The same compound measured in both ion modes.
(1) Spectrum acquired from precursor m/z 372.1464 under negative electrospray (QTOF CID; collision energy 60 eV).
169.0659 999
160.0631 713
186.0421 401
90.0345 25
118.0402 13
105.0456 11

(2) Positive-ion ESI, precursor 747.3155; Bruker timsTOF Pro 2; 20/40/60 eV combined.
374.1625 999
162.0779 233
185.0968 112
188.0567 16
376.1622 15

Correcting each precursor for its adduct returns 373.1537 from 372.1464 as [M-H]-; 373.1541 from 747.3155 as [2M+H]+.
{"formula": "C21H19N5O2", "fragments": "from the [2M+H]+ precursor, 374.1625 C21H20N5O2+, 185.0968 C13H13O+, 162.0779 C7H8N5+", "smiles": "COc1ccc2cc(C(C)C(=O)Nc3nnc(-c4ccccn4)[nH]3)ccc2c1"}
